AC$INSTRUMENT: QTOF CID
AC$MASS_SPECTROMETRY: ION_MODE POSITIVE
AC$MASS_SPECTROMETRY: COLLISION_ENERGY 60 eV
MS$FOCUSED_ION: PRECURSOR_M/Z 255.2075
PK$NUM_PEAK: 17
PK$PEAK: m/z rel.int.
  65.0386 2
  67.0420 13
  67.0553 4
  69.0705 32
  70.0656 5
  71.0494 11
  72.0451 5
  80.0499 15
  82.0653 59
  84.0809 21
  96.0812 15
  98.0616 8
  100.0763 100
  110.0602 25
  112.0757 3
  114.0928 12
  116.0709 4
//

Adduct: [M+H]+
Precursor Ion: C14H27N2O2+
Formula: C14H26N2O2
Groups: amide; alcohol; tertiary amine; piperidine
Smiles: NC(=O)C1(O)CCCN(CC2CCCCCC2)C1
